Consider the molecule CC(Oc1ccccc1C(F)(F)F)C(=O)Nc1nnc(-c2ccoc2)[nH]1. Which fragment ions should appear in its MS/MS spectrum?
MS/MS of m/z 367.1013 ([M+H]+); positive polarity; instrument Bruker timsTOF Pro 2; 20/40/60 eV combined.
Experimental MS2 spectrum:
94.029: 15, 143.031: 11 C7H5F2O+, 147.045: 9, 149.041: 13, 149.083: 17, 150.054: 70
167.051: 19, 171.056: 9, 177.078: 97, 187.062: 17, 205.073: 16, 206.080: 21
279.088: 85, 299.095: 50, 327.089: 15 C16H12FN4O3+, 367.102: 100 C16H14F3N4O3+
CCS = 181.3
